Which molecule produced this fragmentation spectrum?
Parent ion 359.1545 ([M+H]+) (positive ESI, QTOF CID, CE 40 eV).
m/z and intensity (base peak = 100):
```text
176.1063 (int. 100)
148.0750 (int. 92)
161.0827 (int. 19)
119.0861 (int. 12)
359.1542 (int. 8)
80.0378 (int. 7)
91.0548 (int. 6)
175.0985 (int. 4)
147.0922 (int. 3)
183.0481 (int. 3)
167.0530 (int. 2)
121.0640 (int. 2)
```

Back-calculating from [M+H]+, 359.1545 - 1.0073 yields a neutral mass of 358.1472 Da.
Taking C18H22N4O2S from the 77 candidates at 10 ppm (+2.4 ppm error, RDBE 10).
My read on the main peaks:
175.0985 C9H11N4+, loss of C9H12O2S
161.0827 C8H9N4+, loss of C10H14O2S
119.0861 C9H11+, loss of C9H12N4O2S
91.0548 C7H7+, loss of C11H16N4O2S; benzyl/tropylium
Substructures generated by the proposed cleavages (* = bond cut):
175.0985 *Nc1ccc2nnc(C(C)C)n2c1
119.0861 *c1ccc(C(C)C)cc1
These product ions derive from CC(C)c1ccc(S(=O)(=O)Nc2ccc3nnc(C(C)C)n3c2)cc1, molecular formula C18H22N4O2S.
